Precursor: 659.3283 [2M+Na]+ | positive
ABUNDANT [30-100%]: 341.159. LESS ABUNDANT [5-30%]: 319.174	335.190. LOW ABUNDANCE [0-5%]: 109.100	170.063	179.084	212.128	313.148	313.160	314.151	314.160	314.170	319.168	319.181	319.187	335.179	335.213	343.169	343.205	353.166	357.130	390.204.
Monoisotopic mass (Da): 318.1692
Anyone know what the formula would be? C16H22N4O3
Fragment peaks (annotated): 341.159 C16H22N4NaO3+
Identify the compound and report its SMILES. COC(=O)c1cn(C2CN(C(=O)C3CCC(C)=C(C)C3)C2)nn1
Which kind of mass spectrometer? Bruker timsTOF Pro 2
Energy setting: 20/40/60 eV combined
Collision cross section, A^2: 254.7
